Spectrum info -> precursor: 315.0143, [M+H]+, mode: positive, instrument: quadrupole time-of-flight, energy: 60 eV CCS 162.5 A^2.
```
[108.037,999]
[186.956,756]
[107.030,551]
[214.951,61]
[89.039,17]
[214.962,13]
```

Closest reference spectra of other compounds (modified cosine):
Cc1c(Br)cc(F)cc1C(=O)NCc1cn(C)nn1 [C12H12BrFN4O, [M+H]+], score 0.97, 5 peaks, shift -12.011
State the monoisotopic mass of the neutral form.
314.0066
Which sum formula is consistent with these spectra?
C12H12BrFN2O2
Groups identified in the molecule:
amide, lactam, benzene ring, aryl fluoride, aryl bromide
Tentative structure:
Cc1c(Br)cc(F)cc1C(=O)NC1CCNC1=O
